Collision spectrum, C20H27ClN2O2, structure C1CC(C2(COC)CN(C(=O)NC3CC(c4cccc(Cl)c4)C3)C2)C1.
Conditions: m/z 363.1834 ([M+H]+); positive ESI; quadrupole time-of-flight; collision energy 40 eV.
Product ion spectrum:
(67.054,14%) "C5H7+"
(70.065,5%) "C4H8N+"
(77.038,6%) "C6H5+"
(79.054,22%) "C6H7+"
(81.069,9%) "C6H9+"
(82.065,7%) "C5H8N+"
(91.054,12%) "C7H7+"
(93.070,11%) "C7H9+"
(95.086,46%) "C7H11+"
(96.083,16%) "C6H10N+"
(107.086,5%) "C8H11+"
(124.112,21%) "C8H14N+"
(129.070,16%) "C10H9+"
(130.078,26%) "C10H10+"
(156.139,100%) "C9H18NO+"
(165.047,14%) "C10H10Cl+"
CCS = 199.5
